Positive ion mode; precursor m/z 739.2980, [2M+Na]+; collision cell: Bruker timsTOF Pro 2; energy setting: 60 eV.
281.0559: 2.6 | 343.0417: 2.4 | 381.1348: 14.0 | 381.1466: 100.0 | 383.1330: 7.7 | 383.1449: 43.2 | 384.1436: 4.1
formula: C19H23ClN4O
smiles: Cc1cc(CN(C)CCN2CCCC2=O)nc(-c2ccc(Cl)cc2)n1
name: 1-[2-({[2-(4-chlorophenyl)-6-methylpyrimidin-4-yl]methyl}(methyl)amino)ethyl]pyrrolidin-2-one
